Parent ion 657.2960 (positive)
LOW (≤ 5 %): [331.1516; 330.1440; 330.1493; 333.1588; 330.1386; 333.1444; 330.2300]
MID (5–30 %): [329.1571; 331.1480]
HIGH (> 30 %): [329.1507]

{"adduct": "[2M+H]+", "formula": "C15H24N2O4S", "instrument": "Bruker timsTOF Pro 2", "collision_energy": "20 eV", "ccs": "242.3"}
